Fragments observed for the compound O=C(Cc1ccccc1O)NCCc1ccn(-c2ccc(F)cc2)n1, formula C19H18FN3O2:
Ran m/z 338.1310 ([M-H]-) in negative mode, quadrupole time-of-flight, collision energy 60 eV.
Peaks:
77.040(0.03)  105.035(0.03)  106.044(0.22)  107.051(1.00)  133.030(0.19)
Ion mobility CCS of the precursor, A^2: 181.8
